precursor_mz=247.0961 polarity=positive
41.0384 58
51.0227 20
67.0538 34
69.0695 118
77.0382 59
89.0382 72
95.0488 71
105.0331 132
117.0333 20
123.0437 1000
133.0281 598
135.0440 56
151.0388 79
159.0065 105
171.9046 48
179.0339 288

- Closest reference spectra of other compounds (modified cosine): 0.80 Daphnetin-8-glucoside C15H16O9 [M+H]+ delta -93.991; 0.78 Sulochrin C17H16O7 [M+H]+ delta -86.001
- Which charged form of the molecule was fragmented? [M+H]+
- Candidate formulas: C12H16F2OS (-0.7 ppm), C14H14O4 (-1.6 ppm), C7H11FN6O3 (+4.7 ppm); 9 CHNOPSFCl formulas within 5 ppm
- Molecular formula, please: C14H14O4
- Neutral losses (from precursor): C5H8 (isoprene (C5H8)) to 179.0339
- What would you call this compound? Prenyletin
- Which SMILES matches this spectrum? o1c(=O)ccc2cc(O)c(OCC=C(C)C)cc12
- Source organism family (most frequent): Asteraceae
- Which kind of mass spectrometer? Orbitrap ID-X
- Which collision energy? NCE 60
